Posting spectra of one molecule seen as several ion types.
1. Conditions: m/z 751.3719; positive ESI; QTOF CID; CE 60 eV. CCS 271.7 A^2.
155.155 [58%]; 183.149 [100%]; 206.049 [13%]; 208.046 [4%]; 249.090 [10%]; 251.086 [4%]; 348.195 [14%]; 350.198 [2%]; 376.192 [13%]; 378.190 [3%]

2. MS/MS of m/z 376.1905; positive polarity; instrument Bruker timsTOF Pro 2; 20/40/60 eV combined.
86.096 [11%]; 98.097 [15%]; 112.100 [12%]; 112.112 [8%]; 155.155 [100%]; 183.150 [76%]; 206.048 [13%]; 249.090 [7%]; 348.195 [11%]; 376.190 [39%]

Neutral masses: 375.1823 from 751.3719 as [2M+H]+, 375.1832 from 376.1905 as [M+H]+.
FORMULA	C19H26ClN5O
FRAGMENTS	from the [2M+H]+ precursor, 348.195 C18H27ClN5+, 249.090 C12H14ClN4+, 183.149 C10H19N2O+, 155.155 C9H19N2+
SMILES	CC(C)CN1CCN(Cc2nnc(-c3ccc(Cl)cc3)n2C)C(C)C1=O
